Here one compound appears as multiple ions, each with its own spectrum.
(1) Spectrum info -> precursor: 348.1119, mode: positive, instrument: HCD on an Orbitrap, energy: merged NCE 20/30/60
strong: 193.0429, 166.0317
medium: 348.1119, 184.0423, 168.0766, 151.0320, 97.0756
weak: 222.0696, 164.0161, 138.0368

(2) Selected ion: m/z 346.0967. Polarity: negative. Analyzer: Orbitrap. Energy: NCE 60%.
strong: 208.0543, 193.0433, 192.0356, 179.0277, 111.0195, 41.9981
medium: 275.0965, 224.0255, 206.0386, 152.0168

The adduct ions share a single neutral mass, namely 347.1046 from 348.1119 as [M+H]+, 347.1040 from 346.0967 as [M-H]-.
Which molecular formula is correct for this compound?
C15H17N5O3S
Formula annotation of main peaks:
from the [M-H]- precursor, 208.0543 C9H10N3OS-; 193.0433 C9H9N2OS-; 179.0277 C8H7N2OS-; 111.0195 C4H3N2O2-; 41.9981 CNO-
Give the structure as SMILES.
Cc1sc2nc(CN3CCN4C(=O)NC(=O)C4C3)[nH]c(=O)c2c1C
